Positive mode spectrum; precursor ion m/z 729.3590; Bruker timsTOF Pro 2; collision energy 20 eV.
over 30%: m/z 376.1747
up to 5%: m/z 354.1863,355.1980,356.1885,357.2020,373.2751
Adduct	[2M+Na]+
Neutral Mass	353.1852
Formula	C19H23N5O2
Fragments	376.1747 C19H23N5NaO2+
